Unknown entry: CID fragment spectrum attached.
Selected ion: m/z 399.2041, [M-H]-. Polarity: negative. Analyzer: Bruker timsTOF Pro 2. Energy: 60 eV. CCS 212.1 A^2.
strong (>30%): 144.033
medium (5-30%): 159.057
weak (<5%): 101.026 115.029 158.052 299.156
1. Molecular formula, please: C21H28N4O4
2. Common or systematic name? tert-butyl 4-methyl-4-[4-(3-methyl-1,2,4-oxadiazol-5-yl)benzamido]piperidine-1-carboxylate
3. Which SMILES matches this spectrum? Cc1noc(-c2ccc(C(=O)NC3(C)CCN(C(=O)OC(C)(C)C)CC3)cc2)n1
